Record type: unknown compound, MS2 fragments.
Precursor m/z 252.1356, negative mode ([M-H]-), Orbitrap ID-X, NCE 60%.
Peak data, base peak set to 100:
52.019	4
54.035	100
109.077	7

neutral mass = 253.1426
formula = C12H19N3O3
rdbe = 5
smiles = CCc1cc(C(=O)N(CC)CCC(=O)O)n(C)n1
